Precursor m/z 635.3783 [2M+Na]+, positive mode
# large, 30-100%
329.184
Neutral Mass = 306.1943
Formula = C17H26N2O3
Instrument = Bruker timsTOF Pro 2
Collision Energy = 20 eV
Ccs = 249.3
